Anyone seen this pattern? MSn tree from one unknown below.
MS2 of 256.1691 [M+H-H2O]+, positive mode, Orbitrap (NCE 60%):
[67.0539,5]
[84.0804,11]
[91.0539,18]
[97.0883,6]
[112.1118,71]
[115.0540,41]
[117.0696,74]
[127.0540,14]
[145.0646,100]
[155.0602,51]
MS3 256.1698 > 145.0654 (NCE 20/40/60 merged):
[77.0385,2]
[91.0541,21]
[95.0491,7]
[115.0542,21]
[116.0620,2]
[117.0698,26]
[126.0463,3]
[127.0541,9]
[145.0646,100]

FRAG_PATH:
C17H22NO+ -(C7H13N)-> C10H9O+
Formula	C17H23NO2
Smiles	CC(C)(O)C1CCCN1C(=O)C1CC1c1ccccc1
